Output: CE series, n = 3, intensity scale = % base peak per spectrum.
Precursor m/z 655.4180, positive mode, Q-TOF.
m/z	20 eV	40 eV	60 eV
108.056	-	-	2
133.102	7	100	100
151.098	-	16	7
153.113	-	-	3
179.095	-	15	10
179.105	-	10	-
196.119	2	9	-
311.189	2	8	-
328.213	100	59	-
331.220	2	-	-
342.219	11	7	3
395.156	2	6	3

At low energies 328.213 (C18H26N5O+) dominates the spectrum; 133.102 (C10H13+) does so at high energies.
- Determine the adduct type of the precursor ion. [2M+H]+
- Which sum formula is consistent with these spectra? C18H25N5O
- Top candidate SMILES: Cc1cc(C)c(CNC(=O)N2CCC(c3nnc[nH]3)CC2)c(C)c1
- Record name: 4-(4H-1,2,4-triazol-3-yl)-N-[(2,4,6-trimethylphenyl)methyl]piperidine-1-carboxamide
